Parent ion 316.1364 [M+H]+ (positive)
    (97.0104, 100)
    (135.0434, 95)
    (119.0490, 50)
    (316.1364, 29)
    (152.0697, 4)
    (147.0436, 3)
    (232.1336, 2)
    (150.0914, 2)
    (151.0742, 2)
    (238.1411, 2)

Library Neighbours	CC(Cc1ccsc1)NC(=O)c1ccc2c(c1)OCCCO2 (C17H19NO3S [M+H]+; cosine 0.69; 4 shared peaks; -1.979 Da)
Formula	C18H21NO2S
Precursor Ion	C18H22NO2S+
Fragments	119.0490 C8H7O+, 97.0104 C5H5S+
Smiles	Cc1ccccc1C(=O)N(Cc1cccs1)C1CCOCC1
Instrument	Orbitrap ID-X
Collision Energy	NCE 20%
